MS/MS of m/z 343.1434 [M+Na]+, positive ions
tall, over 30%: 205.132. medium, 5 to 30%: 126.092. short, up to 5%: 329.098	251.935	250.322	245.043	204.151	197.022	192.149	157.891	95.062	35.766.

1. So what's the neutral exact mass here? 320.1536
2. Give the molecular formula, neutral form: C17H21FN2O3
3. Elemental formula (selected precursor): C17H21FN2NaO3+
4. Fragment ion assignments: 205.132 C10H18N2NaO+, 126.092 C7H12NO+
5. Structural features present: amide; phenol; benzene ring; aryl fluoride
6. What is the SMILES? O=C(NC1(C(=O)NCC2CC2)CCCC1)c1c(O)cccc1F
7. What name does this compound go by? N-{1-[(cyclopropylmethyl)carbamoyl]cyclopentyl}-2-fluoro-6-hydroxybenzamide
8. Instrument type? Bruker timsTOF Pro 2
9. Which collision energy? 40 eV
10. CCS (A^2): 184.8
